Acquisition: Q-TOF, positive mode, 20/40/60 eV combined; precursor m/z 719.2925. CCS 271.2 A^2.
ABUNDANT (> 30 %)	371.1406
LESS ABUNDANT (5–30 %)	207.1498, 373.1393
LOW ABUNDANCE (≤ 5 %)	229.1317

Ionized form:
[2M+Na]+
Which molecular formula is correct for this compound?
C18H24N2O3S
Structure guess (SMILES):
Cc1cc(C(=O)NCCS(=O)(=O)c2ccccc2)c(C)n1C(C)C
